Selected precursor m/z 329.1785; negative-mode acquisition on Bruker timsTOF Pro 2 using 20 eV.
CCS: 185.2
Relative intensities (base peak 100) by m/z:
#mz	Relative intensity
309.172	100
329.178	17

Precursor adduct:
[M-H]-
Elemental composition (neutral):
C18H23FN4O
Candidate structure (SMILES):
N(C(=O)CCCC)c1cc(-c2nnc3n2CCCCC3)ccc1F
